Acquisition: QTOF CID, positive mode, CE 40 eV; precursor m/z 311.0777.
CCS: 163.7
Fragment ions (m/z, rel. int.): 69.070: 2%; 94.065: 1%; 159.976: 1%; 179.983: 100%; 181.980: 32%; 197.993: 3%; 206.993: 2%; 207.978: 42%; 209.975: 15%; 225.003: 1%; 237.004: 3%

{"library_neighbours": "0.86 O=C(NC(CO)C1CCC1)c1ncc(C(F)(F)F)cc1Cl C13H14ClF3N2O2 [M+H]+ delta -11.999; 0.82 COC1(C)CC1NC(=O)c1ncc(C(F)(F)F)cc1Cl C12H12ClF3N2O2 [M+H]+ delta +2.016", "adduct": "[M+H]+", "candidate_formulas": "C13H18ClF2O2P (+1.0 ppm), C12H14ClF3N2O2 (+2.7 ppm), C9H15ClN4O6 (+7.8 ppm); 63 CHNOPSFCl formulas within 10 ppm", "formula": "C12H14ClF3N2O2", "fragments": "207.978 C7H2ClF3NO+, 179.983 C6H2ClF3N+", "groups": "amide, alcohol, pyridine, trifluoromethyl, aryl chloride", "smiles": "CC(C)C(O)CNC(=O)c1ncc(C(F)(F)F)cc1Cl"}
